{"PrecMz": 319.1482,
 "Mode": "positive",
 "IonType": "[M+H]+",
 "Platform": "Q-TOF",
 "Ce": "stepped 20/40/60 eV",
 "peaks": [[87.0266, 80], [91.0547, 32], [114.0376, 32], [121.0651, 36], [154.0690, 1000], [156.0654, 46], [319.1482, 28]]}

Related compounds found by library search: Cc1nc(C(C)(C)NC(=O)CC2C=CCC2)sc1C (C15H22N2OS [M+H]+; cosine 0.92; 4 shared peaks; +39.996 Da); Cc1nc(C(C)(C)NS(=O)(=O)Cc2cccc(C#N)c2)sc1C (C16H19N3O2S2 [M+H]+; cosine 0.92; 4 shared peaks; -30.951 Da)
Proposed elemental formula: C17H22N2O2S
What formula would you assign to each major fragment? 154.0690 C8H12NS+, 121.0651 C8H9O+, 114.0376 C5H8NS+, 91.0547 C7H7+
Candidate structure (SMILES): COc1ccccc1CC(=O)NC(C)(C)c1nc(C)c(C)s1
